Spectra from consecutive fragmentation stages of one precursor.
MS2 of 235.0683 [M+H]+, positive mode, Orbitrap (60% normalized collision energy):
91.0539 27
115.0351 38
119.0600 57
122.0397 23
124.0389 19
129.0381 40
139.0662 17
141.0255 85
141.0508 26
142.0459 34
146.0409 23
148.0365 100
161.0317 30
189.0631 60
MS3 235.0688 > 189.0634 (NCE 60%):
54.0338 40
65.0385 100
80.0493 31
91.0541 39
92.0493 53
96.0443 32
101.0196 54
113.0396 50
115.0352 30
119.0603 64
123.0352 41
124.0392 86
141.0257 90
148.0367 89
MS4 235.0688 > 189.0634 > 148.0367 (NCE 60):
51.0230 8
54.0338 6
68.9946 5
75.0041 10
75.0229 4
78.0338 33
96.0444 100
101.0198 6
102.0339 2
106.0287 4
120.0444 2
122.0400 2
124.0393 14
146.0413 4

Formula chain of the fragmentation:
C9H10F3N2O2+ -(CH2O2)-> C8H8F3N2+ -(C2H3N)-> C6H5F3N+
{"formula": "C9H9F3N2O2", "smiles": "C1Cc2c(C(F)(F)F)nn(CC(=O)O)c2C1"}
